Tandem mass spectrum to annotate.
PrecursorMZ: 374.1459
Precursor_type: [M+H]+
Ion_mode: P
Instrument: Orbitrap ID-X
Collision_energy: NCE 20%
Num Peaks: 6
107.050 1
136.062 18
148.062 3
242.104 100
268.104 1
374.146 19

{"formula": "C17H19N5O5", "smiles": "OCC1OC(n2cnc3c(NCc4ccc(O)cc4)ncnc32)C(O)C1O", "name": "N6-(4-Hydroxybenzyl)-adenosine", "reported_from": "Solanum lycopersicum, Gastrodia elata"}
